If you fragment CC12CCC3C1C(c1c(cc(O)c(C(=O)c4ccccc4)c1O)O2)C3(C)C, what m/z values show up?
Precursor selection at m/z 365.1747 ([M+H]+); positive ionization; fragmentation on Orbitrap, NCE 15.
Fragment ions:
285.113 100 C17H17O4+
81.069 32 C6H9+
365.175 9 C23H25O4+
257.081 4 C15H13O4+
